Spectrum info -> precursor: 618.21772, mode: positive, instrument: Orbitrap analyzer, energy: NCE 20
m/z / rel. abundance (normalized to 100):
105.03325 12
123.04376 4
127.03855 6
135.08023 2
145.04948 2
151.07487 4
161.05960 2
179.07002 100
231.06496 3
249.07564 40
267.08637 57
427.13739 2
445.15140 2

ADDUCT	[M+NH4]+
FORMULA	C30H32O13
SMILES	CC12CC3(O)OC(O1)C1(COC(=O)c4ccc(O)cc4)C3CC21OC1OC(COC(=O)c2ccccc2)C(O)C(O)C1O
NAME	Benzoyloxypaeoniflorin
MAIN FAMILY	Paeoniaceae
